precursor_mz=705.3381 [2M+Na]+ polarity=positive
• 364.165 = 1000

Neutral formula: C19H23N3O3
Instrument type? Bruker timsTOF Pro 2
Energy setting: 40 eV
Collision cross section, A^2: 262.4
